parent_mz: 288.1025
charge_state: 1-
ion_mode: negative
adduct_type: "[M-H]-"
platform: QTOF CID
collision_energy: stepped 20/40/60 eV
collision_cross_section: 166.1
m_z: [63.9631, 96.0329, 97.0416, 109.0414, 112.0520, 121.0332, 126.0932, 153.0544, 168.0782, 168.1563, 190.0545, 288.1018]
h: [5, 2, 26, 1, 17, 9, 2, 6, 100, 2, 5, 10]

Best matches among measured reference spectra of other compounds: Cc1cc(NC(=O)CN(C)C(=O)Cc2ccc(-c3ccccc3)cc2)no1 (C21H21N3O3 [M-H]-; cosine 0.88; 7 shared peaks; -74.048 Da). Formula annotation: C11H19N3O4S. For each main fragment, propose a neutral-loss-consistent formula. 168.0782 C7H10N3O2-, 121.0332 C4H9O2S-, 97.0416 C4H5N2O-. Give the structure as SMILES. CCCCS(=O)(=O)N(C)CC(=O)Nc1cc(C)on1.
